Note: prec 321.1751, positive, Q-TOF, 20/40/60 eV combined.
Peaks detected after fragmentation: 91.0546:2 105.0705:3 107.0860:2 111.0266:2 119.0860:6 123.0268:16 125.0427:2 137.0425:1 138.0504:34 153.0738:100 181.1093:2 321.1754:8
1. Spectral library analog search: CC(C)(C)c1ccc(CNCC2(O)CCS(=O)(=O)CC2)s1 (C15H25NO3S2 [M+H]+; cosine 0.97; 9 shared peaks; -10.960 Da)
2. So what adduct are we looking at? [M+H]+
3. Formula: C16H24N4OS
4. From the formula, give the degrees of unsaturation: 7
5. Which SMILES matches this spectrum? CC(C)(C)c1ccc(CN2CCOC(c3nncn3C)C2)s1
